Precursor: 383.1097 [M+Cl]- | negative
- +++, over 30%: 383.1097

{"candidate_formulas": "C14H27F3O2S2 (-0.5 ppm), C14H19F3N4O3 (-1.8 ppm), C10H25ClN4O7 (-2.5 ppm), C12H19ClF2N8 (+3.9 ppm), C13H26F2O6S (-4.4 ppm); 34 CHNOPSFCl formulas within 5 ppm", "formula": "C14H19F3N4O3", "instrument": "Orbitrap ID-X", "collision_energy": "15% (normalized)"}
